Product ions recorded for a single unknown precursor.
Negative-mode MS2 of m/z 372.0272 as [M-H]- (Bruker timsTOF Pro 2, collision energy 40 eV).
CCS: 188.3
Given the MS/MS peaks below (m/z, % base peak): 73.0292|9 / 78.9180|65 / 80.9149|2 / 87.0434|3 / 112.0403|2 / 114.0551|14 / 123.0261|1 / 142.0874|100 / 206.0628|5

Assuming [M-H]-, subtracting the adduct gives 372.0272 + 1.0073 = 373.0345 Da for the neutral.
Elemental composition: C15H20BrNO3S, -0.7 ppm, RDBE 6.
Main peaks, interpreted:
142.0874 C7H12NO2-, loss of C8H7BrOS
114.0551 C5H8NO2-, loss of C10H11BrOS
87.0434 C4H7O2-, loss of C11H12BrNOS
78.9180 Br-, loss of C15H19NO3S; bromide
73.0292 C3H5O2-, loss of C12H14BrNOS
Matched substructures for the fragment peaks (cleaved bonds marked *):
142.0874 *N(CC(C)C(=O)O)C1CC1
87.0434 *CC(C)C(=O)O
73.0292 *C(C)C(=O)O
Verdict: CC(CN(C(=O)CCCc1ccc(Br)s1)C1CC1)C(=O)O (formula C15H20BrNO3S).
